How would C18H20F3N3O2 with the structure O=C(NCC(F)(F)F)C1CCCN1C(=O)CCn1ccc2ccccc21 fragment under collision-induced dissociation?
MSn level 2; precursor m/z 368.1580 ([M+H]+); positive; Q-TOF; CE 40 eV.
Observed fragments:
MZ | I(rel) | assignment
130.065 | 1.000 | C9H8N+
70.065 | 0.368 | C4H8N+
172.076 | 0.065 | C11H10NO+
197.090 | 0.054 | C7H12F3N2O+
241.134 | 0.037 | C15H17N2O+
CCS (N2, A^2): 176.5
